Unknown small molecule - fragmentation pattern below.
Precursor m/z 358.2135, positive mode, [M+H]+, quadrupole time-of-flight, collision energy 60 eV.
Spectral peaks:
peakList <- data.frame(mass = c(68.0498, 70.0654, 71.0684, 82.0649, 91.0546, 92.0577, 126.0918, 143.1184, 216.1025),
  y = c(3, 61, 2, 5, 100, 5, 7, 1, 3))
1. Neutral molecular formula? C20H27N3O3
2. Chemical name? 2-{1-[1-(2-phenylacetyl)pyrrolidine-2-carbonyl]piperidin-4-yl}acetamide
3. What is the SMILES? NC(=O)CC1CCN(C(=O)C2CCCN2C(=O)Cc2ccccc2)CC1
